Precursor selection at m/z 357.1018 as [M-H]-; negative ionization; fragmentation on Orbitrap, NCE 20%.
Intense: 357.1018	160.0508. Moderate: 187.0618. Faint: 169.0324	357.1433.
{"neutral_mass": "358.1100", "formula": "C17H18N4O3S", "smiles": "C1c2c(nc3cc[nH]n3c2=O)CCN1S(=O)(=O)c1ccccc1CC"}
